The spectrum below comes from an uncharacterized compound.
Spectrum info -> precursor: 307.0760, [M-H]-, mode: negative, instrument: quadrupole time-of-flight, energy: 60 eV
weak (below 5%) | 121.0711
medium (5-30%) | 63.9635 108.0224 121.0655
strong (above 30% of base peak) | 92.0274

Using [M-H]-, the arithmetic 307.0760 + 1.0073 gives 308.0833 Da for M.
64 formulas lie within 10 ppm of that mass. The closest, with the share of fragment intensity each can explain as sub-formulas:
C14H16N2O4S +0.6 ppm, 100%
C12H21O5PS -4.7 ppm, 100%
C13H21ClO4S -5.3 ppm, 100%
Fragment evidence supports C14H16N2O4S and C12H21O5PS equally; accepted formula C14H16N2O4S at +0.6 ppm with RDBE 8.
Breaking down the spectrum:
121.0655 C8H9O-, loss of C6H6N2O3S
92.0274 C6H4O-, loss of C8H11N2O3S
63.9635 O2S-, loss of C14H15N2O2
Bond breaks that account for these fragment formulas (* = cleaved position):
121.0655 *c1ccc(OCC)cc1
92.0274 *Oc1ccc(*)cc1
Top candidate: N-(4-cyclopropyl-1,2-oxazol-3-yl)-4-ethoxybenzene-1-sulfonamide, C14H16N2O4S, SMILES CCOc1ccc(S(=O)(=O)Nc2nocc2C2CC2)cc1
